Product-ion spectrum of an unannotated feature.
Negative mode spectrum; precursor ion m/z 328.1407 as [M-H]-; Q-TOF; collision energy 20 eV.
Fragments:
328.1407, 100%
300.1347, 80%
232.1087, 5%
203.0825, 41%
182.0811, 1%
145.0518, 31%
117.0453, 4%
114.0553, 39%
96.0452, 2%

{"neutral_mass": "329.1488", "precursor_ion": "C16H18N5O3-", "fragments": "145.0518 C7H5N4-; 114.0553 C5H8NO2-", "formula": "C16H19N5O3", "rdbe": "10", "groups": "carboxylic acid; amide; benzene ring; pyrrolidine", "smiles": "O=C(O)C1CCN(C(=O)CCCn2nnc(-c3ccccc3)n2)C1", "name": "1-[4-(5-phenyl-2H-1,2,3,4-tetrazol-2-yl)butanoyl]pyrrolidine-3-carboxylic acid"}
